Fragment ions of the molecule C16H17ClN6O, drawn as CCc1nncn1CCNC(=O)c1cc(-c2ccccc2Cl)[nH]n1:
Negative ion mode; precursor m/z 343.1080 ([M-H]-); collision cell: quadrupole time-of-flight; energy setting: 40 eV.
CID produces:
81.0342   20, 96.0572   100 C4H6N3-, 177.0228   7 C9H6ClN2-, 202.0170   4 C10H5ClN3-, 216.0334   8 C11H7ClN3-, 246.0434   7 C12H9ClN3O-
CCS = 188.9
